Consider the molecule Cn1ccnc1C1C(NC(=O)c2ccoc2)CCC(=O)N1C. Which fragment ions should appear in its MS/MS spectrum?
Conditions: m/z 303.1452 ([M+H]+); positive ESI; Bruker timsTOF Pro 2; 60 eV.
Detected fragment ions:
above 30% of base peak: 95.0134 [C5H3O2+]
5-30%: 83.0613 [C4H7N2+]	109.0768 [C6H9N2+]	133.0770 [C8H9N2+]
below 5%: 95.0613 [C5H7N2+]	96.0686 [C5H8N2+]	119.0610 [C7H7N2+]	123.0922 [C7H11N2+]	150.1033 [C8H12N3+]
CCS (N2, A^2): 169.9
